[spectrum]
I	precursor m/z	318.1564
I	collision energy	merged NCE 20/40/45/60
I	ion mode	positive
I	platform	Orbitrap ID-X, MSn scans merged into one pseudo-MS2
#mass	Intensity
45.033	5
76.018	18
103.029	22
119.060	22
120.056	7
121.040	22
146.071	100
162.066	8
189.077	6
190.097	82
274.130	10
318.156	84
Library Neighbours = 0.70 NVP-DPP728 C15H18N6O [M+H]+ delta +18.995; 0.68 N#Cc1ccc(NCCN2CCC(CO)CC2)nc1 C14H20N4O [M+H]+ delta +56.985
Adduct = [M+H]+
Candidate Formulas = C14H27Cl2F2N (+0.8 ppm), C15H19N5O3 (+1.1 ppm), C11H24FNO8 (+1.7 ppm), C9H25Cl2N7O (-2.0 ppm), C15H27NO2S2 (+2.5 ppm); 16 CHNOPSFCl formulas within 5 ppm
Formula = C15H19N5O3
Fragments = 274.130 C13H16N5O2+; 120.056 C6H6N3+; 119.060 C7H7N2+; 103.029 C6H3N2+; 76.018 C5H2N+
Groups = amide; pyridine; morpholine
Smiles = CC(C)NC(=O)c1nc(-c2ccnc(N3CCOCC3)c2)no1
Name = 3-[2-(MORPHOLIN-4-YL)PYRIDIN-4-YL]-N-(PROPAN-2-YL)-1,2,4-OXADIAZOLE-5-CARBOXAMIDE
